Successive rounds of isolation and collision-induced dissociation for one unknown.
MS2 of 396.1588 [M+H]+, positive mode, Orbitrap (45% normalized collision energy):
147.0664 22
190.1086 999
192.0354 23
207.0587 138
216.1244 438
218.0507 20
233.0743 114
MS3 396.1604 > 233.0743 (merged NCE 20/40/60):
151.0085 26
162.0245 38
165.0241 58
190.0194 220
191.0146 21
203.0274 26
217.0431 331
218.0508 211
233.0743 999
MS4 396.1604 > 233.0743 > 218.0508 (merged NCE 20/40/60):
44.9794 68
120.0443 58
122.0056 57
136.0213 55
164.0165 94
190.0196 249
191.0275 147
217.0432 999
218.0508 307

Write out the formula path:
C19H22N7OS+ -(C7H9N5)-> C12H13N2OS+ -(CH3)-> C11H10N2OS+
Provide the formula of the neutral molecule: C19H21N7OS. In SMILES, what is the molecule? Cn1ncc2c(N3CCN(c4nc5c(OC)cccc5s4)CC3)nc(C)nc21.
